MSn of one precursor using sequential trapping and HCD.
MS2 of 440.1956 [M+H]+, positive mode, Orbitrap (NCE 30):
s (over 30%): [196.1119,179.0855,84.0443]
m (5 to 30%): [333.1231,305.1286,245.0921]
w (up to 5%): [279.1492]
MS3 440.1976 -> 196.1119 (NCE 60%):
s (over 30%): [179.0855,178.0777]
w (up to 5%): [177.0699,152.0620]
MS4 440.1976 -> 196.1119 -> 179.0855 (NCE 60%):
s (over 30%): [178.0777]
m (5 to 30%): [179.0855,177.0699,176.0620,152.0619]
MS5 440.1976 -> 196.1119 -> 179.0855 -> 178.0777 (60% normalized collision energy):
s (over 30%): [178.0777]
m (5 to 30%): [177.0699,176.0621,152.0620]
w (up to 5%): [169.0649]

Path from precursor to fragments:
C27H26N3O3+ -(C13H12N2O3)-> C14H14N+ -(H3N)-> C14H11+ -(H)-> C14H10+
Q: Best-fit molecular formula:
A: C27H25N3O3
Q: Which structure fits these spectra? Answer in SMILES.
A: c1ccc2c(c1)CN(C(=O)CCC1NC(=O)N(c3cccc(C)c3)C1=O)Cc1ccccc1-2
